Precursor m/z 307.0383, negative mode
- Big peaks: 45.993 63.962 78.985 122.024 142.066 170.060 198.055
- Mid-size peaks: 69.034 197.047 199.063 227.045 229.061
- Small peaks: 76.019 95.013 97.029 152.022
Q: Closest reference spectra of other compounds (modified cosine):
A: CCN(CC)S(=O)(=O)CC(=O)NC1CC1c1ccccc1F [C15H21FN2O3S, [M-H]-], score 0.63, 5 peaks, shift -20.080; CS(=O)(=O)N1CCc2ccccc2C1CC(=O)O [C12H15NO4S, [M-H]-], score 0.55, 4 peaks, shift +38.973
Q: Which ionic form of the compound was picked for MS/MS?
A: [M-H]-
Q: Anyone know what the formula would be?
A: C13H12N2O5S
Q: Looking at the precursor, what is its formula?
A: C13H11N2O5S-
Q: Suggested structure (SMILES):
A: CS(=O)(=O)Nc1ccc([N+](=O)[O-])cc1Oc1ccccc1
Q: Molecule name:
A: nimesulide
Q: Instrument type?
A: Orbitrap ID-X
Q: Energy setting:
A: NCE 60%
